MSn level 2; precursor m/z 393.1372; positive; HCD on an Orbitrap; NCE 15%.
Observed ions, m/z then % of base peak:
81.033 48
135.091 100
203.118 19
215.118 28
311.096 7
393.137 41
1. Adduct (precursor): [M+H]+
2. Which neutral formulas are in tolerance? C10H20ClF3N8O3 (+0.1 ppm), C23H21ClN2O2 (+2.0 ppm), C21H20N4O2S (-2.0 ppm), C15H19F3N4O5 (-2.1 ppm), C15H25ClF4N2OS (-3.3 ppm); 77 CHNOPSFCl formulas within 5 ppm
3. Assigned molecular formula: C21H20N4O2S
4. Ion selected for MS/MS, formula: C21H21N4O2S+
5. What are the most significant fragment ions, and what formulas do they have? 311.096 C16H15N4OS+, 215.118 C13H15N2O+, 135.091 C8H11N2+, 81.033 C5H5O+
6. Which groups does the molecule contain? amide, benzene ring, furan, pyrazole, thiazole
7. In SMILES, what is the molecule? Cn1nc(CN(Cc2ccco2)C(=O)c2nc3ccccc3s2)c2c1CCC2
